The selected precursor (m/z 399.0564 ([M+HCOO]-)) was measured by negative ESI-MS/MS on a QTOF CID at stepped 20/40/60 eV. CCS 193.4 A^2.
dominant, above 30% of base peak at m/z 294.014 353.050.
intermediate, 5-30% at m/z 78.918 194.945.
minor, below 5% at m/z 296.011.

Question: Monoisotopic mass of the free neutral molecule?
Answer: 354.0579
Question: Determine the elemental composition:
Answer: C15H19BrN2O3
Question: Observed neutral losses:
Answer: CH2O2 (formic acid from the adduct) to 353.050
Question: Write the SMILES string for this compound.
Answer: NC(=O)CC1(O)CCCN(C(=O)Cc2cccc(Br)c2)C1
